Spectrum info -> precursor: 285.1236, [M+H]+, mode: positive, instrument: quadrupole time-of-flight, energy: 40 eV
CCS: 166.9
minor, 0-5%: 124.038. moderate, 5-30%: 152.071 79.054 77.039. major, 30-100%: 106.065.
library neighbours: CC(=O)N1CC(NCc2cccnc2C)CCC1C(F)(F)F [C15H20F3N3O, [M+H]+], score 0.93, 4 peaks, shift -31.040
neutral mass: 284.1161
formula: C16H16N2O3
fragments: 152.071 C8H10NO2+; 106.065 C7H8N+; 79.054 C6H7+; 77.039 C6H5+
diagnostic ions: 77.039 = phenyl
smiles: O=C(CNc1ccccc1)Nc1cccc2c1OCCO2
